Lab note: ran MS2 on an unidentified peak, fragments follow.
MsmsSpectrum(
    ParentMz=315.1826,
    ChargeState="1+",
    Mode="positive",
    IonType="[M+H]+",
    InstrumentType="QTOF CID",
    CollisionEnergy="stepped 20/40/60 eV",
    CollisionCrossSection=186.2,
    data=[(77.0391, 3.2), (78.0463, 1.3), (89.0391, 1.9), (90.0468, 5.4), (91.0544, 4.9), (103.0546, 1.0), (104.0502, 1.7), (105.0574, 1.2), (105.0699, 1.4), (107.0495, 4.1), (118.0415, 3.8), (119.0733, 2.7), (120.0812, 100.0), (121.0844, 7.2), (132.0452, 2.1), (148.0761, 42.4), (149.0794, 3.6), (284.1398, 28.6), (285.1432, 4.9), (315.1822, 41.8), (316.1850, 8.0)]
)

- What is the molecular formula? C17H22N4O2
- Which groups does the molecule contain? amide; aniline nitrogen; benzene ring
- What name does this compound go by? 4-({[5-(cyclopentylmethyl)-1,3,4-oxadiazol-2-yl]amino}methyl)-N-methylbenzamide
- Structure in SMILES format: CNC(=O)c1ccc(CNc2nnc(CC3CCCC3)o2)cc1
